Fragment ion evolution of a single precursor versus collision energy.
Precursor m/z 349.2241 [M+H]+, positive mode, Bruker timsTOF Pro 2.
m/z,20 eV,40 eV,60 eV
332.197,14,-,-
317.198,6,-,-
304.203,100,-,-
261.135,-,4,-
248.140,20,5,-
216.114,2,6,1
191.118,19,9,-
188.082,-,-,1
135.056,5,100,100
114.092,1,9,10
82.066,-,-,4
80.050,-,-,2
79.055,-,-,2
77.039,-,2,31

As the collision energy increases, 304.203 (C17H26N3O2+) gives way to 135.056 (C7H7N2O+) as the dominant ion.
Fragments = 332.197 C18H26N3O3+, 304.203 C17H26N3O2+, 248.140 C13H18N3O2+, 191.118 C11H15N2O+, 135.056 C7H7N2O+, 114.092 C6H12NO+, 77.039 C6H5+
Formula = C18H28N4O3
Smiles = COCC1(C(N)=O)CCCN1C(=O)c1cc(C2CC2)n(C(C)(C)C)n1
